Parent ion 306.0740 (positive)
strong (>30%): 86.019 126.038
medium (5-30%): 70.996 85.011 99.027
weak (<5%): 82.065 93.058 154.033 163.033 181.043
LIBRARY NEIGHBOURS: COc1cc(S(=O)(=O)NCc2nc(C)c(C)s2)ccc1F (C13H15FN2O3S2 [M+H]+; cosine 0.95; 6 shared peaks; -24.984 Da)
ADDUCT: [M+H]+
FORMULA: C14H15N3OS2
FRAGMENTS: 126.038 C6H8NS+
GROUPS: thiophene; thiazole; pyrimidine
SMILES: Cc1nc(Cn2cnc3sc(C)c(C)c3c2=O)sc1C
INSTRUMENT: Bruker timsTOF Pro 2
COLLISION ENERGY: 60 eV
CCS: 168.1
